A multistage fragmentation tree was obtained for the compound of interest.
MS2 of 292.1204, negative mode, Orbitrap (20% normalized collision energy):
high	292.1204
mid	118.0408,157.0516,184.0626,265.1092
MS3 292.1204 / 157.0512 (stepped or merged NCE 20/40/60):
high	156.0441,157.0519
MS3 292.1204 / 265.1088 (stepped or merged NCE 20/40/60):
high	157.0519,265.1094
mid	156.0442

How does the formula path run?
C16H14N5O-, minus C8H9NO gives C8H5N4-
C16H14N5O-, minus CHN gives C15H13N4O-
Q: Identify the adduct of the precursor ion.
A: [M-H]-
Q: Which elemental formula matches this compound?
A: C16H15N5O
Q: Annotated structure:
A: CC1=C(C(=O)Nc2cnn(-c3ncccc3C#N)c2)CCC1
